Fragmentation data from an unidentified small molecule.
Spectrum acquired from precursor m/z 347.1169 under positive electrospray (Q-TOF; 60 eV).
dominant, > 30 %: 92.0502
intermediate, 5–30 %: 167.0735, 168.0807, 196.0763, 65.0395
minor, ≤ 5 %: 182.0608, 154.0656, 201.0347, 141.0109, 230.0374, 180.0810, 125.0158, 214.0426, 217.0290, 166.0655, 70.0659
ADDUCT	[M+H]+
NEUTRAL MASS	346.1084
PRECURSOR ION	C18H20ClN2O3+
FRAGMENTS	196.0763 C13H10NO+; 182.0608 C12H8NO+; 168.0807 C12H10N+; 167.0735 C12H9N+; 154.0656 C11H8N+; 141.0109 C7H6ClO+; 92.0502 C6H6N+; 65.0395 C5H5+
FORMULA	C18H19ClN2O3
RDBE	10
GROUPS	carboxylic acid; tertiary amine; benzene ring; pyridine; pyrrolidine; aryl chloride
SMILES	O=C(O)C1CCCN1Cc1cc(Cl)ccc1OCc1cccnc1
NAME	(2R)-1-({5-chloro-2-[(pyridin-3-yl)methoxy]phenyl}methyl)pyrrolidine-2-carboxylic acid
